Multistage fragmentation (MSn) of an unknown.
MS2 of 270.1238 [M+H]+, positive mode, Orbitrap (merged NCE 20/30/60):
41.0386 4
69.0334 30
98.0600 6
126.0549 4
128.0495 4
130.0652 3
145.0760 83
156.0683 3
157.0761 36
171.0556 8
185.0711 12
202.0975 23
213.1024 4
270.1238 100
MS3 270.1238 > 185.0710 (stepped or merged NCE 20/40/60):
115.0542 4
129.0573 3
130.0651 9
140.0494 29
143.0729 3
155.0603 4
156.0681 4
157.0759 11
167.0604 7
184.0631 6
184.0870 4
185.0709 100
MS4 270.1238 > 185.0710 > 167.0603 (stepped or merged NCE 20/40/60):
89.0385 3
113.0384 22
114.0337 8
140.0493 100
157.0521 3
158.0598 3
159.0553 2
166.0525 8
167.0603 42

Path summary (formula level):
C15H16N3O2+ -(C4H7NO)-> C11H9N2O+ -(H2O)-> C11H7N2+
formula: C15H15N3O2
smiles: O=C(CNC(=O)C1CC1)Nc1cccc2ncccc12
